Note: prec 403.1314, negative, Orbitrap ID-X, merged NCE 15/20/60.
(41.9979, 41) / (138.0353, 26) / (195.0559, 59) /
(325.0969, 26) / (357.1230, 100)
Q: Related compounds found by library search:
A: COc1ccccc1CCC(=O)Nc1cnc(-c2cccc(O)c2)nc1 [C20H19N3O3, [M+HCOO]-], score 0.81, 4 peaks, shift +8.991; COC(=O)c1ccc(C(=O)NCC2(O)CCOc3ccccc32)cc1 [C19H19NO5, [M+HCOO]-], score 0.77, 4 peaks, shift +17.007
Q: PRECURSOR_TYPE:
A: [M+HCOO]-
Q: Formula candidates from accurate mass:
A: C19H19FN2O4 (+0.9 ppm), C15H18N8OS (+2.1 ppm), C15H26F3O2PS (-3.1 ppm), C14H28ClFN2OS2 (+4.6 ppm); 45 CHNOPSFCl formulas within 5 ppm
Q: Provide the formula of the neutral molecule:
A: C19H19FN2O4
Q: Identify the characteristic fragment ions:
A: 41.9979 = cyanate
Q: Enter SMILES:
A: COC(=O)C(Cc1ccccc1)NC(=O)CNC(=O)c1ccc(F)cc1
